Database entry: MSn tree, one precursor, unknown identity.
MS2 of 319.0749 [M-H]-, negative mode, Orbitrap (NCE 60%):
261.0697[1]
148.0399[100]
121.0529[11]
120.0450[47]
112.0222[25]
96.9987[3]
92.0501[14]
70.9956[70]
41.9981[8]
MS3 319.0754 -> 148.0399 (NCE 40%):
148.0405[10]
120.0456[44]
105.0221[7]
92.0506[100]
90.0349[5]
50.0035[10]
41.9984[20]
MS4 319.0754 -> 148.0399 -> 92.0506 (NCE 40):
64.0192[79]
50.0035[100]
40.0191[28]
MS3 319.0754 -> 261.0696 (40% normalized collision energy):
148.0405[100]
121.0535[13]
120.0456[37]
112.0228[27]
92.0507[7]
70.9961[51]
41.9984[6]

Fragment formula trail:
C15H15N2O4S- -(C7H9NO2S)-> C8H6NO2- -(C2O2)-> C6H6N-
C15H15N2O4S- -(C2H2O2)-> C13H13N2O2S-
Q: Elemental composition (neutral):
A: C15H16N2O4S
Q: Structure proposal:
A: O(CC(=O)O)c1ccc(NC(=O)c2sc(C)nc2C)c(C)c1
